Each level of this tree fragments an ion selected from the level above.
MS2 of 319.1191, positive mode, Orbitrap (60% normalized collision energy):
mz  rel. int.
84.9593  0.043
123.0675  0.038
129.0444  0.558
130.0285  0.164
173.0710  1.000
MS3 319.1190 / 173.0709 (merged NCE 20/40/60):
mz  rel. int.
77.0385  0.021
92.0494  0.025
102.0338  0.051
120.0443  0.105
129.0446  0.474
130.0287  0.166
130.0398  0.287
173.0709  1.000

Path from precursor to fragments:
C18H15N4O2+, minus C8H6N2O gives C10H9N2O+
Q: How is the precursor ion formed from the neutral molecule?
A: [M+H]+
Q: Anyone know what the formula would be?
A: C18H14N4O2
Q: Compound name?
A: 3-[2-(4-oxo-3(4H)-quinazolinyl)ethyl]-4(3H)-quinazolinone
Q: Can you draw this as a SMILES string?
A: c1cccc2c(=O)n(CCn3cnc4ccccc4c3=O)cnc12
